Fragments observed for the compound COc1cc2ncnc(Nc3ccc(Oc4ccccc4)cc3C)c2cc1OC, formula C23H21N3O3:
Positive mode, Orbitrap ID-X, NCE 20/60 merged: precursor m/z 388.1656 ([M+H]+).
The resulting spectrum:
+++, 30-100%:
388.1656 280.1087 212.0822
++, 5-30%:
310.1102 372.1348 252.1137 263.0819 294.1245 278.0936 265.0869 235.0870 253.0977 250.0979 249.0901 344.1397
